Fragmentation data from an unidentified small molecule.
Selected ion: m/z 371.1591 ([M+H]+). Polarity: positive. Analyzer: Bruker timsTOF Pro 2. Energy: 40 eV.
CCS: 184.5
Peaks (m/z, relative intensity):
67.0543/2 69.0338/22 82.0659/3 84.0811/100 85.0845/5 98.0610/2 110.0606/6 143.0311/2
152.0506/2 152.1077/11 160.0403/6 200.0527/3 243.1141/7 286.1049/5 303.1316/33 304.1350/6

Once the [M+H]+ adduct is accounted for, M = 371.1591 - 1.0073 = 370.1518 Da.
Mass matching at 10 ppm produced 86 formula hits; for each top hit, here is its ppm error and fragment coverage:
C14H23N6O4P 0.0 ppm, 97%
C11H21F3N8OS +1.9 ppm, 98%
C18H21F3N2O3 +3.8 ppm, 98%
Candidate C18H21F3N2O3 preferred (+3.8 ppm, RDBE 8); candidates such as C11H21F3N8OS achieve the same coverage only with more heteroatom kinds.
So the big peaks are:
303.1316 C14H18F3N2O2+, loss of C4H4O
286.1049 C14H15F3NO2+, loss of C4H7NO
84.0811 C5H10N+, loss of C13H12F3NO3; tetrahydropyridinium (piperidine type)
82.0659 C5H8N+, loss of C13H14F3NO3
69.0338 C4H5O+, loss of C14H17F3N2O2
Fragment-to-structure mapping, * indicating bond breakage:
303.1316 *N1CCC(NC(=O)COc2ccccc2C(F)(F)F)CC1
286.1049 *CCC(CC*)NC(=O)COc1ccccc1C(F)(F)F
84.0811 *C1CCN(*)CC1
82.0659 *C1CCN(*)CC1
The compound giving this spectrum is N-(1-cyclopropanecarbonylpiperidin-4-yl)-2-[2-(trifluoromethyl)phenoxy]acetamide, C18H21F3N2O3, SMILES O=C(COc1ccccc1C(F)(F)F)NC1CCN(C(=O)C2CC2)CC1.
